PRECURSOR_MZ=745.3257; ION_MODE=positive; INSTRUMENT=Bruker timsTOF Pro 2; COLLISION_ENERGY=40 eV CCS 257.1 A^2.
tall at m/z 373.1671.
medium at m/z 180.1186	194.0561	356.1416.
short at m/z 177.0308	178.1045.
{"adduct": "[2M+H]+", "formula": "C19H21FN4O3", "smiles": "COc1ncc(NC(=O)N2CCCC2Cc2cccc(F)c2)cc1C(N)=O"}
